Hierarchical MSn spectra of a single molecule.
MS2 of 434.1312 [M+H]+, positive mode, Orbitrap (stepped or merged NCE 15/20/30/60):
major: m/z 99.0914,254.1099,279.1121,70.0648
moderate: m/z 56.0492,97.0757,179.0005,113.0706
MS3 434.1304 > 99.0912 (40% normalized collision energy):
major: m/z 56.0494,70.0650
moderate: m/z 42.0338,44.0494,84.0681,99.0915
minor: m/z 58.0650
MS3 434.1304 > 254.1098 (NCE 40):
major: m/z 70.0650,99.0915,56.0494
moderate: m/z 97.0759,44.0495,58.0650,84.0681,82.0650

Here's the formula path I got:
C19H19ClF2N7O+ -(C14H8ClF2N5O)-> C5H11N2+
C19H19ClF2N7O+ -(C7H5ClN4)-> C12H14F2N3O+
1. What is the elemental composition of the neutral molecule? C19H18ClF2N7O
2. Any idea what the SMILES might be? O=C(Nc1c(F)cccc1F)N1CCN(Cc2nnnn2-c2ccc(Cl)cc2)CC1
